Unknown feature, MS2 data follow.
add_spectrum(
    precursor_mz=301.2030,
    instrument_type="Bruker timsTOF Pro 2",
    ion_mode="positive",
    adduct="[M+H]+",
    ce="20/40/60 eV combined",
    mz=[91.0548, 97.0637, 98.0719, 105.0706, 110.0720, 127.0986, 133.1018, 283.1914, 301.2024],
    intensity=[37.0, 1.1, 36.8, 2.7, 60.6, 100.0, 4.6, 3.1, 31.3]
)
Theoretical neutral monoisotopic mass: 300.1950
Assigned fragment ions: 133.1018 C10H13+, 127.0986 C5H11N4+, 110.0720 C5H8N3+, 98.0719 C4H8N3+, 91.0548 C7H7+
Empirical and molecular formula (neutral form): C17H24N4O
Proposed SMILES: CC(C)C(CC(=O)NCCc1nncn1C)c1ccccc1
